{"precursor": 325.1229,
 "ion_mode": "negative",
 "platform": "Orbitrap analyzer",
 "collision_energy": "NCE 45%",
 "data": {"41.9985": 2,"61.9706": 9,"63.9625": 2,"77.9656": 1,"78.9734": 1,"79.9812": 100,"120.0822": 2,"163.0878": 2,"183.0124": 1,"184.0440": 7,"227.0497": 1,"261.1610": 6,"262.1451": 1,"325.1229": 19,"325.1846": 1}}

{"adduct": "[M-H]-", "formula": "C15H22N2O4S", "precursor_ion": "C15H21N2O4S-", "fragments": "184.0440 C8H10NO2S-; 79.9812 H2NO2S-; 61.9706 NOS-", "groups": "amide; sulfonamide; benzene ring", "smiles": "Cc1cc(C(=O)NC2CCCOCC2)cc(S(N)(=O)=O)c1C"}
